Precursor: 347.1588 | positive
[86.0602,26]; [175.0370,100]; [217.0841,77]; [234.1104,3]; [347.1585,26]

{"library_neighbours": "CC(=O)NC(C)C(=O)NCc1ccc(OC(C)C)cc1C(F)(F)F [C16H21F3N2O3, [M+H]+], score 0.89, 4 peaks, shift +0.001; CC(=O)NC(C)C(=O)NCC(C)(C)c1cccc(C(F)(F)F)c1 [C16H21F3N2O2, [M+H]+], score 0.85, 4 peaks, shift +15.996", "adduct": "[M+H]+", "formula": "C16H21F3N2O3", "fragments": "217.0841 C11H12F3O+; 175.0370 C8H6F3O+; 86.0602 C4H8NO+", "smiles": "CC(C)Oc1ccc(CNC(=O)C2COCCN2)c(C(F)(F)F)c1", "instrument": "Bruker timsTOF Pro 2", "collision_energy": "20 eV", "ccs": "187.7"}
